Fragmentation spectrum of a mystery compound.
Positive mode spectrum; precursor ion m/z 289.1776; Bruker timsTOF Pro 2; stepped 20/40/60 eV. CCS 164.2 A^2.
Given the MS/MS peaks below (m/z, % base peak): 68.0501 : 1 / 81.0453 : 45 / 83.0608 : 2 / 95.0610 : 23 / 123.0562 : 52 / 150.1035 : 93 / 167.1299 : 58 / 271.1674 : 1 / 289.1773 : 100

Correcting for [M+H]+, the parent compound comes out at 289.1776 - 1.0073 = 288.1703 Da.
14 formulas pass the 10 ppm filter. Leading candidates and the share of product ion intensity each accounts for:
C14H20N6O +1.6 ppm, 100%
C11H21FN6O2 -2.4 ppm, 100%
C12H25N4O2P -4.1 ppm, 100%
C13H24N2O5 +6.3 ppm, 81%
C8H22F2N6O3 -6.3 ppm, 83%
Tie-break: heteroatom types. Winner C14H20N6O (+1.6 ppm, RDBE 8); runner-up C11H21FN6O2 needs more element kinds.
Working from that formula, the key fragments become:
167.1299 C8H15N4+, loss of C6H6N2O
150.1035 C8H12N3+, loss of C6H9N3O
123.0562 C6H7N2O+, loss of C8H14N4
95.0610 C5H7N2+, loss of C9H14N4O
81.0453 C4H5N2+, loss of C10H16N4O
Putative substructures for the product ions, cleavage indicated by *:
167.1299 *NC1CCCn2nc(CC)nc21
150.1035 *C1CCCn2nc(CC)nc21
123.0562 *C(=O)CCc1c[nH]cn1
95.0610 *CCc1c[nH]cn1
The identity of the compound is CCc1nc2n(n1)CCCC2NC(=O)CCc1c[nH]cn1, formula C14H20N6O.
